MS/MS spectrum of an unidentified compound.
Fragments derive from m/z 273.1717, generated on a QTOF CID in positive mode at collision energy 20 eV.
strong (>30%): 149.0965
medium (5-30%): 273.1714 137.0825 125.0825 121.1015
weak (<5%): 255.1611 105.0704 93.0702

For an [M+H]+ ion, the uncharged species has mass 273.1717 - 1.0073 = 272.1644 Da.
Of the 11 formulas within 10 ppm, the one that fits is C15H20N4O (+2.6 ppm, RDBE 8).
Reading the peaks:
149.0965 C10H13O+, loss of C5H8N4
137.0825 C6H9N4+, loss of C9H12O
125.0825 C5H9N4+, loss of C10H12O
121.1015 C9H13+, loss of C6H8N4O
Hence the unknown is Cc1cc(CO)cc(C)c1CNc1nnc(C)c(C)n1, corresponding to C15H20N4O.
